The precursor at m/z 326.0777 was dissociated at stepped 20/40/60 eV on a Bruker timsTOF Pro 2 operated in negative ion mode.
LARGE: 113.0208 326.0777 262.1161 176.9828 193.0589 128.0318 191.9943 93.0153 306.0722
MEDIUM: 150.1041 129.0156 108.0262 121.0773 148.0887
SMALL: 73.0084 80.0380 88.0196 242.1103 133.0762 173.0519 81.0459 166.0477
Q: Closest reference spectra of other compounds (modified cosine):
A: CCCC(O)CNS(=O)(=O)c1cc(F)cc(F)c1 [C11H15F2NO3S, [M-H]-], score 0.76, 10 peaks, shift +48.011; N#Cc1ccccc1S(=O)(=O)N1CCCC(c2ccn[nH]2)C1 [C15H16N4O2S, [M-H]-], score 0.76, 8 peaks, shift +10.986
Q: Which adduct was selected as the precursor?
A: [M-H]-
Q: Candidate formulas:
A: C14H15F2N3O2S (-1.0 ppm), C16H16ClF2NO2 (+3.7 ppm), C19H12F3NO (-6.5 ppm); 69 CHNOPSFCl formulas within 10 ppm
Q: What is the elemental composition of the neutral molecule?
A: C14H15F2N3O2S
Q: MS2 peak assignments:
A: 191.9943 C6H4F2NO2S-; 176.9828 C6H3F2O2S-; 113.0208 C6H3F2-
Q: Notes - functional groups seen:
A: sulfonamide, benzene ring, piperidine, imidazole, aryl fluoride
Q: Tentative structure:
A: O=S(=O)(c1cc(F)cc(F)c1)N1CCCC(c2ncc[nH]2)C1
